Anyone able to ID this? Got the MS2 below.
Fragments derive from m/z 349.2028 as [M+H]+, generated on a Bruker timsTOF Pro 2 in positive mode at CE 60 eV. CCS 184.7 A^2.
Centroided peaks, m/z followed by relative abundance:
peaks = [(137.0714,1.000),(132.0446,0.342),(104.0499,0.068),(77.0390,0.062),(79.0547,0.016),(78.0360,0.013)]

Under [M+H]+, neutral M equals 349.2028 - 1.0073 = 348.1955 Da.
Taking C21H24N4O from the 35 candidates at 10 ppm (+1.5 ppm error, RDBE 12).
The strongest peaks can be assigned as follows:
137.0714 C7H9N2O+, loss of C14H16N2
132.0446 C8H6NO+, loss of C13H19N3
104.0499 C7H6N+, loss of C14H19N3O
77.0390 C6H5+, loss of C15H20N4O; phenyl
Each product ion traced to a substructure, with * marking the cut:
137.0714 *C(=O)c1c(C)nn(C)c1C
132.0446 *Cc1ccccc1NC(*)=O
104.0499 *N(C)c1ccccc1
77.0390 *c1ccccc1
Identified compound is 1,3,5-trimethyl-N-(2-{[methyl(phenyl)amino]methyl}phenyl)-1H-pyrazole-4-carboxamide; C21H24N4O; c1(N(C)Cc2ccccc2NC(=O)c2c(C)nn(C)c2C)ccccc1
